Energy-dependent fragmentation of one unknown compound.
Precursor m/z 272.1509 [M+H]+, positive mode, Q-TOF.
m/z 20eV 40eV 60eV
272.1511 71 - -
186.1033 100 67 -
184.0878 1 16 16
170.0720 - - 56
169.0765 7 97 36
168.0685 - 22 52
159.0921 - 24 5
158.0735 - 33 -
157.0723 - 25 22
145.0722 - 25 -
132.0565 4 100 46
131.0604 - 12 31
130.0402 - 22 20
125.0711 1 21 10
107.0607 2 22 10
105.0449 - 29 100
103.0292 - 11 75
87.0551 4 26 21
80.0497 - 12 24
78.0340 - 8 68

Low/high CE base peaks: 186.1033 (C11H12N3+) / 105.0449 (C6H5N2+).
fragments	186.1033 C11H12N3+, 184.0878 C11H10N3+, 170.0720 C10H8N3+, 169.0765 C11H9N2+, 168.0685 C11H8N2+, 159.0921 C10H11N2+, 158.0735 C9H8N3+, 132.0565 C7H6N3+
formula	C14H17N5O
name	3-[4-(2-oxoimidazolidin-1-yl)piperidin-1-yl]pyridine-2-carbonitrile
smiles	N#Cc1ncccc1N1CCC(N2CCNC2=O)CC1
